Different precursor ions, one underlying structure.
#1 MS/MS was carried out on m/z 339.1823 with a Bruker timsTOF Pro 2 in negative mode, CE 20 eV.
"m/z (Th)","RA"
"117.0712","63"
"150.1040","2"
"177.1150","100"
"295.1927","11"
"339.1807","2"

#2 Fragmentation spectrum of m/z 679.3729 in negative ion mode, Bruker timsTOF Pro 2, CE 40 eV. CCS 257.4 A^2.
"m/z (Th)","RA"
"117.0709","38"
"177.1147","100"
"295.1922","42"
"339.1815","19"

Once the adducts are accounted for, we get 340.1896 from 339.1823 as [M-H]-, 340.1901 from 679.3729 as [2M-H]-.
{"formula": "C19H24N4O2", "fragments": "from the [M-H]- precursor, 295.1927 C18H23N4-, 177.1150 C9H13N4-, 117.0712 C9H9-", "name": "3-phenyl-1-({5H,6H,7H,8H,9H-[1,2,4]triazolo[4,3-a]azepin-3-yl}methyl)pyrrolidine-3-carboxylic acid", "smiles": "O=C(O)C1(c2ccccc2)CCN(Cc2nnc3n2CCCCC3)C1"}
